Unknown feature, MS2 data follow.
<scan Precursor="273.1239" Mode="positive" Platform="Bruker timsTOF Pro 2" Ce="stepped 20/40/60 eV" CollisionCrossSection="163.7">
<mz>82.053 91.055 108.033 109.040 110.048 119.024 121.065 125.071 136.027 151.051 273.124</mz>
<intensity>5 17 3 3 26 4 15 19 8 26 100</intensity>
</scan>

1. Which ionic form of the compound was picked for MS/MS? [M+H]+
2. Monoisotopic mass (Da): 272.1161
3. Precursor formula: C15H17N2O3+
4. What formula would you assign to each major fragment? 151.051 C7H7N2O2+, 136.027 C6H4N2O2+, 125.071 C6H9N2O+, 121.065 C8H9O+, 119.024 C6H3N2O+, 110.048 C5H6N2O+, 91.055 C7H7+, 82.053 C4H6N2+
5. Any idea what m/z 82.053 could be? C4H6N2+
6. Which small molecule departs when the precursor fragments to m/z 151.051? C8H10O
7. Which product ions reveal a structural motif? 91.055 = benzyl/tropylium
8. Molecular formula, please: C15H16N2O3
9. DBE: 9
10. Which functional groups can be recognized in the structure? amide, methoxy, benzene ring, pyridine
11. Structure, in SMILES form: COc1ccc(NC(=O)Cc2ccccc2OC)cn1
12. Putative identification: 2-(2-methoxyphenyl)-N-(6-methoxypyridin-3-yl)acetamide
